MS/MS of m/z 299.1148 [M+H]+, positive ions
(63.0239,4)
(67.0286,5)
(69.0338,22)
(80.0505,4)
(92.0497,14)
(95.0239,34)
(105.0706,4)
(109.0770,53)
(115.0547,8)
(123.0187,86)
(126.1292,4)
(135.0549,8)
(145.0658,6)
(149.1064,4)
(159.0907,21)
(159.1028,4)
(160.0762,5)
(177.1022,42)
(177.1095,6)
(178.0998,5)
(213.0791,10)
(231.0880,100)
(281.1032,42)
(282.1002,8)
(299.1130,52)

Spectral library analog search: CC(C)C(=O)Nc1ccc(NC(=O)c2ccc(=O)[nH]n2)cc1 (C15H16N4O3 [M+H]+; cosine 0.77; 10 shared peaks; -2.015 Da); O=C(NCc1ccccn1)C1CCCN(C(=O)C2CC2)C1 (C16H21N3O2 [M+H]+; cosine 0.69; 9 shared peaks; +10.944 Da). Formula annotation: C15H14N4O3. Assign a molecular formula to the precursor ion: C15H15N4O3+. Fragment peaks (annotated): 281.1032 C15H13N4O2+, 231.0880 C11H11N4O2+, 177.1022 C10H13N2O+, 159.0907 C10H11N2+, 123.0187 C5H3N2O2+, 109.0770 C6H9N2+, 95.0239 C4H3N2O+, 69.0338 C4H5O+. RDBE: 11. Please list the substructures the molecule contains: amide; benzene ring. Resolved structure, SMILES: O=C(Nc1cccc(NC(=O)C2CC2)c1)c1ccc(=O)[nH]n1. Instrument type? Bruker timsTOF Pro 2. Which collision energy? stepped 20/40/60 eV. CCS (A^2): 174.5.
